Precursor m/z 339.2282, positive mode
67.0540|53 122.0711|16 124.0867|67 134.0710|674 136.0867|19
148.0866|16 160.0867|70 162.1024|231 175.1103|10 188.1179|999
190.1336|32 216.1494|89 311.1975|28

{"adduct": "[M+H]+", "formula": "C19H26N6", "name": "N-[1-(6-cyclobutylpyrimidin-4-yl)piperidin-3-yl]-N,5-dimethylpyrimidin-2-amine", "smiles": "Cc1cnc(N(C)C2CCCN(c3cc(C4CCC4)ncn3)C2)nc1", "instrument": "Orbitrap ID-X", "collision_energy": "60% (normalized)"}
